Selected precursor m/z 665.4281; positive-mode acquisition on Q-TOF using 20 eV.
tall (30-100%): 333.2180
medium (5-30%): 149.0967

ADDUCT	[2M+H]+
NEUTRAL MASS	332.2100
FORMULA	C19H28N2O3
GROUPS	amide; methoxy; benzene ring; piperidine
NAME	1-acetyl-N-[(4-methoxy-3,5-dimethylphenyl)methyl]-N-methylpiperidine-4-carboxamide
SMILES	COc1c(C)cc(CN(C)C(=O)C2CCN(C(C)=O)CC2)cc1C
